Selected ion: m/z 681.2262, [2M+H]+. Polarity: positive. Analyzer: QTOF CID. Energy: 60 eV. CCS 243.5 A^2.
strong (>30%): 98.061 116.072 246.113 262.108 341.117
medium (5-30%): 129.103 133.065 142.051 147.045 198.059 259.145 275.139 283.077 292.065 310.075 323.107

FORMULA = C15H20N2O5S
FRAGMENTS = 341.117 C15H21N2O5S+; 246.113 C14H16NO3+; 142.051 C6H8NO3+; 116.072 C5H10NO2+; 98.061 C5H8NO+
GROUPS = carboxylic acid, amide, sulfonamide, benzene ring, pyrrolidine
NAME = 1-{3-[4-(methylsulfamoyl)phenyl]propanoyl}pyrrolidine-3-carboxylic acid
SMILES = CNS(=O)(=O)c1ccc(CCC(=O)N2CCC(C(=O)O)C2)cc1
